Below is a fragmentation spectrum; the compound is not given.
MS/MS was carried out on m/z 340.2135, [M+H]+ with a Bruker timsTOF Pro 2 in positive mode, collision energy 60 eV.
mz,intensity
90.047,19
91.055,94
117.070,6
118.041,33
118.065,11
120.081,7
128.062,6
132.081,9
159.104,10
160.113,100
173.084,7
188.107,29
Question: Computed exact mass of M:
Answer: 339.2059
Question: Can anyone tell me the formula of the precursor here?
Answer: C19H26N5O+
Question: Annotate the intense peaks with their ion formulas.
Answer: 160.113 C11H14N+; 118.041 C6H4N3+; 91.055 C7H7+
Question: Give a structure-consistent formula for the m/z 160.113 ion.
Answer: C11H14N+
Question: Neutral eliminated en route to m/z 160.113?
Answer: C8H12N4O
Question: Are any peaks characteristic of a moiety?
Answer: 91.055 = benzyl/tropylium
Question: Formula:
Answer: C19H25N5O
Question: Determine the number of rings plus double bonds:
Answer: 10
Question: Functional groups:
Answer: amide; tertiary amine; benzene ring; pyrrolidine
Question: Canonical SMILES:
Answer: O=C(c1ccc(CN2CCCC2Cn2cncn2)cc1)N1CCCC1
Question: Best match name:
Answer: 1-[(1-{[4-(pyrrolidine-1-carbonyl)phenyl]methyl}pyrrolidin-2-yl)methyl]-1H-1,2,4-triazole
